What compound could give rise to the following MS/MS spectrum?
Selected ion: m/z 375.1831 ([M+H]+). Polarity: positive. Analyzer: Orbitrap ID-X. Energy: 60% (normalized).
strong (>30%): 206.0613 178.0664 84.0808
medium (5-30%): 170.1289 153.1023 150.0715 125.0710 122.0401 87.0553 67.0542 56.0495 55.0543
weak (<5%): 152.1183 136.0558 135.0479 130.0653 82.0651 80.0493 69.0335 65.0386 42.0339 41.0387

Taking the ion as [M+H]+, the neutral mass is 375.1831 - 1.0073 = 374.1758 Da.
37 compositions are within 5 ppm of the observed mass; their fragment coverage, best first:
C12H23FN10OS -0.8 ppm, 100%
C19H23FN4O3 +1.1 ppm, 100%
C14H24ClFN8O +3.4 ppm, 100%
C13H24FN8O2P +3.8 ppm, 100%
C12H31N4O5PS +1.5 ppm, 94%
Tied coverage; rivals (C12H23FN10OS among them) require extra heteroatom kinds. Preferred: C19H23FN4O3, +1.1 ppm, RDBE 10.
Top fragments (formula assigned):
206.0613 C11H9FNO2+, loss of C8H15N3O
178.0664 C10H9FNO+, loss of C9H15N3O2
170.1289 C8H16N3O+, loss of C11H8FNO2
84.0808 C5H10N+, loss of C14H14FN3O3; tetrahydropyridinium (piperidine type)
56.0495 C3H6N+, loss of C16H18FN3O3
The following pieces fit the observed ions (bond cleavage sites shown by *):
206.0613 *C(=O)C1CCN(c2ccc(F)cc2)C1=O
178.0664 *C1CCN(c2ccc(F)cc2)C1=O
170.1289 *N1CCC(N2CCNC2=O)CC1
84.0808 *C1CCN(*)CC1
Compound: O=C(C1CCN(c2ccc(F)cc2)C1=O)N1CCC(N2CCNC2=O)CC1; Formula: C19H23FN4O3
